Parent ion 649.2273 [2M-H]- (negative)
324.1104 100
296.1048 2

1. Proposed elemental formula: C16H15N5O3
2. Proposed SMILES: COc1cccc(C(=O)Nc2cccc(-c3nnn[nH]3)c2)c1OC
3. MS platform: Bruker timsTOF Pro 2
4. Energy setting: 20 eV
5. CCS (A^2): 249.3
